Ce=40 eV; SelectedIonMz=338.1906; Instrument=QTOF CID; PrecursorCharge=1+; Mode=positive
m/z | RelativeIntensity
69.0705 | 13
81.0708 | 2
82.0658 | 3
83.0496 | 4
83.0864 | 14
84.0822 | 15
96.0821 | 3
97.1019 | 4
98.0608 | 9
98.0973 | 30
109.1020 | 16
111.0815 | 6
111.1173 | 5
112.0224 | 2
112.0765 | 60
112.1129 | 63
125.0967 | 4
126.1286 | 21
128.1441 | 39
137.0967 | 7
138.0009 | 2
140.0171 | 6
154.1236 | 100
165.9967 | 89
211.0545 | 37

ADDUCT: [M+H]+
FORMULA: C17H27N3O2S
SMILES: CCNC(=O)c1cc(NC(=O)N2CCC(C(C)C)CC2)c(C)s1
